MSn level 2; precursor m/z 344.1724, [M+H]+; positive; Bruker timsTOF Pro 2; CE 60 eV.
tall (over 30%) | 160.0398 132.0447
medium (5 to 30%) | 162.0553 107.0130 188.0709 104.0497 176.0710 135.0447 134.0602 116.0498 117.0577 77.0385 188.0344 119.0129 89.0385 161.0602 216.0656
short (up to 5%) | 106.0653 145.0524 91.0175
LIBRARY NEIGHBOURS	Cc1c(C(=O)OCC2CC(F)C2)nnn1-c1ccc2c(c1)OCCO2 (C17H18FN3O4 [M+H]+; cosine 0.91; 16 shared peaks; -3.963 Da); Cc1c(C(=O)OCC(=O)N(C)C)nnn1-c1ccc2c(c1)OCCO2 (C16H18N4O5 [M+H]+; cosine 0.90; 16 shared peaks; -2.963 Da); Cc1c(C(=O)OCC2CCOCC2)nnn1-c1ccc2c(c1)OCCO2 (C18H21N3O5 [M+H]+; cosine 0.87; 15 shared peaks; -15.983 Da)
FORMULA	C17H21N5O3
FRAGMENTS	135.0447 C8H7O2+; 119.0129 C7H3O2+; 107.0130 C6H3O2+; 89.0385 C7H5+; 77.0385 C6H5+
DIAGNOSTIC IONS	77.0385 = phenyl
NAME	N-(2-amino-2-cyclopropylethyl)-1-(2,3-dihydro-1,4-benzodioxin-6-yl)-5-methyl-1H-1,2,3-triazole-4-carboxamide
SMILES	Cc1c(C(=O)NCC(N)C2CC2)nnn1-c1ccc2c(c1)OCCO2
